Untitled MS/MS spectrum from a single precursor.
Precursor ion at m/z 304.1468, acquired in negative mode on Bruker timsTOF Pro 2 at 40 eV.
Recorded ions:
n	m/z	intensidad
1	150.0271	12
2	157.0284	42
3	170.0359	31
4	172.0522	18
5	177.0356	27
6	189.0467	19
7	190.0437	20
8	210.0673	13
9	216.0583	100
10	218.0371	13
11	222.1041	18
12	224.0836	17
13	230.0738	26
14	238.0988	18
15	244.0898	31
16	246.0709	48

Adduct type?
[M-H]-
From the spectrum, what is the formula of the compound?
C16H20FN3O2
What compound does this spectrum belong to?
8-fluoro-7-methoxy-N-(3-propyloxolan-3-yl)quinazolin-4-amine
What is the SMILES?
CCCC1(Nc2ncnc3c(F)c(OC)ccc23)CCOC1
